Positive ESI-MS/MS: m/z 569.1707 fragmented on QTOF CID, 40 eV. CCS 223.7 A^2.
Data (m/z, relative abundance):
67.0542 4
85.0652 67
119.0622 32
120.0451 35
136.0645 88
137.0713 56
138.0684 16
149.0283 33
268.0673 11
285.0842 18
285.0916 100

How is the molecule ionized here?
[2M+H]+
Q: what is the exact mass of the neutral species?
284.0831
Proposed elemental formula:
C12H16N2O4S
What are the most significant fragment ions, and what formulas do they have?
149.0283 C5H9O3S+, 137.0713 C7H9N2O+, 136.0645 C7H8N2O+, 120.0451 C7H6NO+, 85.0652 C5H9O+, 67.0542 C5H7+
Count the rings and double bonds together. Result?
6
What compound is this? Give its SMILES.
NC(=O)c1ccc(NS(=O)(=O)CC2CCCO2)cc1
